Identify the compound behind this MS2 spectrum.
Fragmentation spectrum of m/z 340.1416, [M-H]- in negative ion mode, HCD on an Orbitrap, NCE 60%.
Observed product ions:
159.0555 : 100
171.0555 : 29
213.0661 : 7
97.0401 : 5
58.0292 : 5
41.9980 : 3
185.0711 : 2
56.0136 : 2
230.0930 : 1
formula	C17H19N5O3
groups	amide; benzene ring; pyrimidine
smiles	Cc1noc(CCNC(=O)CCCc2nc(=O)c3ccccc3[nH]2)n1
